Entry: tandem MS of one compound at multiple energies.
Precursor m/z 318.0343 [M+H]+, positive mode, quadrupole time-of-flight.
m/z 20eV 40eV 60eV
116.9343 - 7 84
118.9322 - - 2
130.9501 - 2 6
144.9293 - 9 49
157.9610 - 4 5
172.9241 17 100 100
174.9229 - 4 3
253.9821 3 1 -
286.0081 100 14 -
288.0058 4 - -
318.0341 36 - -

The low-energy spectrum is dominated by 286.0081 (C11H13BrNO3+), the high-energy spectrum by 172.9241 (C5H2BrO2+).
Major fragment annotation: 286.0081 C11H13BrNO3+, 172.9241 C5H2BrO2+, 144.9293 C4H2BrO+, 116.9343 C3H2Br+
Determine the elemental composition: C12H16BrNO4
Deduced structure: COCC1CC(OC)CN1C(=O)c1coc(Br)c1
